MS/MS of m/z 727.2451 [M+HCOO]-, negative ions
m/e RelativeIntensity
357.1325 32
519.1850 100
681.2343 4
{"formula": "C32H42O16", "rdbe": "12", "np_class": "Shikimates and Phenylpropanoids; Lignans; Furofuranoid lignans", "smiles": "COc1cc(C2OCC3C(c4ccc(OC5OC(CO)C(O)C(O)C5O)c(OC)c4)OCC23)ccc1OC1OC(CO)C(O)C(O)C1O", "name": "Pinoresinol diglucoside", "reported_from": "Eucommia ulmoides, Sedum sarmentosum, Eleutherococcus senticosus", "instrument": "Orbitrap ID-X", "collision_energy": "NCE 15"}
